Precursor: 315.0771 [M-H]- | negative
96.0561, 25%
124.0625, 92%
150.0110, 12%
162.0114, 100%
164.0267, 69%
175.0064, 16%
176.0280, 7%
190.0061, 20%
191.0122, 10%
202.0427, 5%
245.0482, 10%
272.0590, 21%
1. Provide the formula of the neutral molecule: C14H13ClN6O
2. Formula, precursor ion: C14H12ClN6O-
3. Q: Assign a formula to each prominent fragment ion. 164.0267 C9H7ClN-, 162.0114 C9H5ClN-, 124.0625 C4H6N5-
4. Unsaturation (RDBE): 11
5. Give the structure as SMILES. O=C(Cc1c[nH]c2cc(Cl)ccc12)NC1(c2nnn[nH]2)CC1
6. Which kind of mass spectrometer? Bruker timsTOF Pro 2
7. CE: 40 eV
8. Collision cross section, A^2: 174.9
